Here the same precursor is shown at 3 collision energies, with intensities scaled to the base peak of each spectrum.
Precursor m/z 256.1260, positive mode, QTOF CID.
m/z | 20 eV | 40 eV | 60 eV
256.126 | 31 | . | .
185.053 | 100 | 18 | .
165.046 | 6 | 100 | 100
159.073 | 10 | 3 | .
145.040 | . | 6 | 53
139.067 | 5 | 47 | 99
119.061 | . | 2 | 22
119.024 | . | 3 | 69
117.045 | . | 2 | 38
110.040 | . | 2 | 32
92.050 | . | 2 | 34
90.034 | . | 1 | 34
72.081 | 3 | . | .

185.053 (C8H7F2N2O+) rules the low-energy spectrum, and 165.046 (C8H6FN2O+) rules the high-energy one.
Note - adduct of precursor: [M+H]+. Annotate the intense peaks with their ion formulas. 185.053 C8H7F2N2O+; 165.046 C8H6FN2O+; 145.040 C8H5N2O+; 139.067 C7H8FN2+; 119.061 C7H7N2+; 117.045 C7H5N2+; 110.040 C6H5FN+; 92.050 C6H6N+. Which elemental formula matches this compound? C12H15F2N3O. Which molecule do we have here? 1-[6-(difluoromethyl)-5-methylpyridin-3-yl]-3-[(1R,2R)-2-methylcyclopropyl]urea. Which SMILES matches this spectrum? Cc1cc(NC(=O)NC2CC2C)cnc1C(F)F.
